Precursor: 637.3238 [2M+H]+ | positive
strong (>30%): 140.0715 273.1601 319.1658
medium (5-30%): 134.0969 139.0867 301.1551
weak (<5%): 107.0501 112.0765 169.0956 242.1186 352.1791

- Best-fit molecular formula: C17H22N2O4
- Structural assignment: CN1CCC(C(=O)NCC(C)(C(=O)O)c2ccccc2)CC1=O
- Instrument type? Bruker timsTOF Pro 2
- Which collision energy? stepped 20/40/60 eV
- Collision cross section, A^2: 243.3
